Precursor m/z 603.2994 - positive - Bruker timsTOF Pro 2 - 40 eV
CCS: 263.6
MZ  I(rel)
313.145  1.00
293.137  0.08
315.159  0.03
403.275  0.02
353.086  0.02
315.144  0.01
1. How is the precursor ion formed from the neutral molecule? [2M+Na]+
2. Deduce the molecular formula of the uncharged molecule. C15H19FN4O
3. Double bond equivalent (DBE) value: 8
